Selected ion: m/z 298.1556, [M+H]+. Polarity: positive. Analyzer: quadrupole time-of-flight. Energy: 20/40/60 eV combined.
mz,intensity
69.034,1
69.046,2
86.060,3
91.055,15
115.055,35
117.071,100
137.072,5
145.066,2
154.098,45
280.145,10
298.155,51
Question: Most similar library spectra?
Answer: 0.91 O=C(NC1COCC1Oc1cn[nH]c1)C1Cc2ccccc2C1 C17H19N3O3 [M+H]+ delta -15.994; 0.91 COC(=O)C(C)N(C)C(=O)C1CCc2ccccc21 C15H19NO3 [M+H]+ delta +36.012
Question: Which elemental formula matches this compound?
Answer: C17H19N3O2
Question: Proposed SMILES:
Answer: O=C(NC1CC(O)C1n1cccn1)C1Cc2ccccc2C1
Question: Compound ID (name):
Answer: N-[(1S,2R,3R)-3-hydroxy-2-(1H-pyrazol-1-yl)cyclobutyl]-2,3-dihydro-1H-indene-2-carboxamide
